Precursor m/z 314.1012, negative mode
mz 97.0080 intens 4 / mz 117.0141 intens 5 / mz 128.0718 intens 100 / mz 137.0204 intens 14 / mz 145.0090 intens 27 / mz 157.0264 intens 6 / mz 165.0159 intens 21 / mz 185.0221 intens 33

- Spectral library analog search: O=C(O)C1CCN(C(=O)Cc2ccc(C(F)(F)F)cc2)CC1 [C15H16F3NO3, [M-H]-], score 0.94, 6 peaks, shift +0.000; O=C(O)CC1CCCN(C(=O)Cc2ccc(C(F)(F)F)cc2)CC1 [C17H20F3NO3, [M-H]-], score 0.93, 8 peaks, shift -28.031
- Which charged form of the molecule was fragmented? [M-H]-
- Formula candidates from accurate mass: C10H22FN3O3S2 (-0.6 ppm), C15H16F3NO3 (+0.8 ppm), C13H18F5NS (+1.5 ppm), C13H21N3O2S2 (+3.0 ppm), C13H16ClF2N5 (+7.1 ppm); 47 CHNOPSFCl formulas within 10 ppm
- Formula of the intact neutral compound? C15H16F3NO3
- Parent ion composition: C15H15F3NO3-
- Rings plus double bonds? 7
- Structure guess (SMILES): O=C(O)C1CCCN(C(=O)Cc2ccc(C(F)(F)F)cc2)C1
- Substance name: 1-{2-[4-(trifluoromethyl)phenyl]acetyl}piperidine-3-carboxylic acid
- Which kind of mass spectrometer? Bruker timsTOF Pro 2
- Which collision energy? 60 eV
- Collision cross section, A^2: 171.9
